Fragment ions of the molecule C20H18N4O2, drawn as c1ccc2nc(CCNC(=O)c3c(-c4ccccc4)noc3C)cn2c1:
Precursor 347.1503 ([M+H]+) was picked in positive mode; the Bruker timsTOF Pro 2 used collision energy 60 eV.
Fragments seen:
- Large, over 30%: 77.039 [C6H5+] 116.050 [C8H6N+] 144.045 [C9H6NO+] 145.077 [C9H9N2+]
- Medium, 5 to 30%: 78.034 89.039 118.065 [C8H8N+] 132.069 [C8H8N2+] 133.076 [C8H9N2+]
- Small, up to 5%: 91.055 105.045 [C6H5N2+] 119.062 [C7H7N2+]
Ion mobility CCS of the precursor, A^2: 184.4
